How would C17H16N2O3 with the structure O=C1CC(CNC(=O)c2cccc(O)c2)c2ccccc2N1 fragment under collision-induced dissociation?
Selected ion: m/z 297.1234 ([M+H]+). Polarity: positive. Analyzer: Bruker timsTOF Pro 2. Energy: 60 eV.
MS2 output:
tall, >30%: m/z 93.034 [C6H5O+] 121.028 [C7H5O2+]
medium, 5-30%: m/z 65.039 [C5H5+] 115.055 [C9H7+] 118.065 [C8H8N+] 132.082 [C9H10N+]
short, <5%: m/z 91.055 [C7H7+] 117.057 [C8H7N+]
Ion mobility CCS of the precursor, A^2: 168.7
